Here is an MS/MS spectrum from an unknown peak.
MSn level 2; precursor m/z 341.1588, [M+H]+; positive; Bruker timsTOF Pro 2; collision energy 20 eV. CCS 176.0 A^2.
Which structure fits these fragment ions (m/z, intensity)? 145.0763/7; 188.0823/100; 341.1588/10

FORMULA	C16H19F3N4O
GROUPS	urea, benzene ring, piperidine, imidazole, trifluoromethyl
SMILES	CC(NC(=O)N1CCCC(C(F)(F)F)C1)c1nc2ccccc2[nH]1
